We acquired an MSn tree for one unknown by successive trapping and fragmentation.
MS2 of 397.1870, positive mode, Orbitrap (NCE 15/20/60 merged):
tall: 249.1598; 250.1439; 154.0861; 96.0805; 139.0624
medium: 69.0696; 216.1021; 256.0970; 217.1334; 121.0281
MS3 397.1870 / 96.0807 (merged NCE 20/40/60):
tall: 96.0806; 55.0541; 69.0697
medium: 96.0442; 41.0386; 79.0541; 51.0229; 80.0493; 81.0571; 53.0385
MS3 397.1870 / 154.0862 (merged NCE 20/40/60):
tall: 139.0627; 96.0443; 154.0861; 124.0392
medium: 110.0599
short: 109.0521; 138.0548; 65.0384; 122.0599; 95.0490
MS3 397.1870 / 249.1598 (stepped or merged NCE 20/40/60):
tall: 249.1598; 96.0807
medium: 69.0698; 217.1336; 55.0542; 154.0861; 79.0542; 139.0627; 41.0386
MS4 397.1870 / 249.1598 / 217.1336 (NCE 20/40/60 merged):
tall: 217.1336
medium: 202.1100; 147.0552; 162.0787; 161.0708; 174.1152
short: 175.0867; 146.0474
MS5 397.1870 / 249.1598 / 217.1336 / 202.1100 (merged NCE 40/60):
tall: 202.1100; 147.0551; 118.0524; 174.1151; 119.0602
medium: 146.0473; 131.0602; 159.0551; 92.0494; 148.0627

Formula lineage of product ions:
C21H25N4O4+, minus C15H15N3O4 gives C6H10N+
C21H25N4O4+, minus C13H13N3O2 gives C8H12NO2+
Determine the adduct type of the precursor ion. [M+H]+
Molecular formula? C21H24N4O4
Report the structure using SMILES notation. COc1ccc(OC)c(NC(=O)CCCCCn2nnc3ccccc3c2=O)c1
